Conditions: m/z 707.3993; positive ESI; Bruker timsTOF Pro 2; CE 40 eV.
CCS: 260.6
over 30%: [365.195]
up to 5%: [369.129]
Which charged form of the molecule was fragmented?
[2M+Na]+
What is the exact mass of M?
342.2056
Best-fit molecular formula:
C19H26N4O2
